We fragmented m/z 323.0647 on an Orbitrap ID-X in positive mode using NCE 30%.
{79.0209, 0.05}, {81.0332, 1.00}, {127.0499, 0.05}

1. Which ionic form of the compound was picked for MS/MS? [M+H]+
2. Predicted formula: C10H15N2O8P
3. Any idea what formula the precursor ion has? C10H16N2O8P+
4. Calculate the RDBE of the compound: 5
5. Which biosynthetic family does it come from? Carbohydrates > Nucleosides > Pyrimidine nucleos(t)ides
6. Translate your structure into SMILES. Cc1cn(C2CC(O)C(COP(=O)(O)O)O2)c(=O)[nH]c1=O
7. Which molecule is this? 5'-Thymidylic acid
